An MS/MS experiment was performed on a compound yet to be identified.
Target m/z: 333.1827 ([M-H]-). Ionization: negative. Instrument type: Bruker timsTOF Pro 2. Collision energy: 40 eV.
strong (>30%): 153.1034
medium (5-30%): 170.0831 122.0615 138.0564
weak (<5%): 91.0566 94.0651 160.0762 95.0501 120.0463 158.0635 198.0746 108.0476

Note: [M-H]- assumed; M = 333.1827 + 1.0073 = 334.1900 Da.
Even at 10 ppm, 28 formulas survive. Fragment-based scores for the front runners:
C11H26N8O2S +0.1 ppm, 98%
C18H26N2O4 +2.2 ppm, 99%
C12H27N6O3P +5.2 ppm, 99%
C11H23FN8O3 +6.8 ppm, 100%
Fragment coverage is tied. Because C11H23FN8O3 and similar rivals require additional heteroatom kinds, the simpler C18H26N2O4 is chosen (+2.2 ppm; RDBE 7).
Assign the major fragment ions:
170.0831 C8H12NO3-, loss of C10H13NO
153.1034 C8H13N2O-, loss of C10H12O3
138.0564 C7H8NO2-, loss of C11H17NO2
122.0615 C7H8NO-, loss of C11H17NO3
91.0566 C7H7-, loss of C11H18N2O4
On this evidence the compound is 2-(methoxymethyl)-1-({methyl[(2-methylphenyl)methyl]carbamoyl}methyl)pyrrolidine-2-carboxylic acid (C18H26N2O4), SMILES COCC1(C(=O)O)CCCN1CC(=O)N(C)Cc1ccccc1C.
